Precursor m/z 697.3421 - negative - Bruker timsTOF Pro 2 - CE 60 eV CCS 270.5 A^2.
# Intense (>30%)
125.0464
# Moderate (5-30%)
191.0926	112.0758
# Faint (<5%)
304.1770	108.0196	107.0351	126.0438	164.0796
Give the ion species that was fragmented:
[2M-H]-
Monoisotopic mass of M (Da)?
349.1750
What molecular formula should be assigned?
C16H23N5O4
Which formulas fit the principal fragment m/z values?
125.0464 C4H5N4O-, 112.0758 C6H10NO-
SMILES:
CC1(C)CC1(C(=O)O)C(=O)N1CCC(n2cnc(C(N)=O)c2N)CC1
What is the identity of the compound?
1-[4-(5-amino-4-carbamoyl-1H-imidazol-1-yl)piperidine-1-carbonyl]-2,2-dimethylcyclopropane-1-carboxylic acid
